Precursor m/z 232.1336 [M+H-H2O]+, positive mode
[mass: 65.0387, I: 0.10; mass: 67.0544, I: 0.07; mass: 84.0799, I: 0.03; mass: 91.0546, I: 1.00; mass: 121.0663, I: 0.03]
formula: C14H19NO3
fragments: 91.0546 C7H7+; 67.0544 C5H7+; 65.0387 C5H5+
smiles: COc1ccccc1CC(=O)NC1CCC(O)C1
instrument: Bruker timsTOF Pro 2
collision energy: 60 eV
ccs: 149.7
